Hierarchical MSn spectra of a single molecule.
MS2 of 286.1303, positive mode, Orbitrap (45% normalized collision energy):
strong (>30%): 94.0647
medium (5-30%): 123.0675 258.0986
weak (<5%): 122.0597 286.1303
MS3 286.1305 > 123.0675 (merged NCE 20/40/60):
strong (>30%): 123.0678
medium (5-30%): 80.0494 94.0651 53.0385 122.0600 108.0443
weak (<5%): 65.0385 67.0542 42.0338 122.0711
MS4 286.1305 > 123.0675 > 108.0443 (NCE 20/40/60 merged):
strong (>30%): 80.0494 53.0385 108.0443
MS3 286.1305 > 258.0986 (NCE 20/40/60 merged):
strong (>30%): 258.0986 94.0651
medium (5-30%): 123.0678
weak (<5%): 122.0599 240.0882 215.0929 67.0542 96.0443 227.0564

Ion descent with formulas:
C14H16N5O2+ -(C9H9NO2)-> C5H7N4+
C14H16N5O2+ -(C2H4)-> C12H12N5O2+
ADDUCT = [M+H]+
FORMULA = C14H15N5O2
SMILES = CCn1ncc2ncn(Cc3ccn(C)c(=O)c3)c(=O)c21
